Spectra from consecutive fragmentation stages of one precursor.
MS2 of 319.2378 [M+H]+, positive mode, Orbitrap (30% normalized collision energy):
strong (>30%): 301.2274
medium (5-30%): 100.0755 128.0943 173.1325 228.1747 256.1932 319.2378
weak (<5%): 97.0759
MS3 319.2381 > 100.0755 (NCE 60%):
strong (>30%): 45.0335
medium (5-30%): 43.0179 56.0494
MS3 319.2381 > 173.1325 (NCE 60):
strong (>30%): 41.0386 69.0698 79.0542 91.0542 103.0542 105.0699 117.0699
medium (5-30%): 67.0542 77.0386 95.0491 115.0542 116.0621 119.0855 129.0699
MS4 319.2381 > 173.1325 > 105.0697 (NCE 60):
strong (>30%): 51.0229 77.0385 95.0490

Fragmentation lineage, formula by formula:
C19H31N2O2+ -(C14H21NO)-> C5H10NO+
C19H31N2O2+ -(C6H14N2O2)-> C13H17+ -(C5H8)-> C8H9+
- What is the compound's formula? C19H30N2O2
- Report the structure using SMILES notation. OCCN1CCN(CC(O)c2ccc(C3CCCC3)cc2)CC1
- Compound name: 1-(4-cyclopentylphenyl)-2-[4-(2-hydroxyethyl)-1-piperazinyl]ethanol
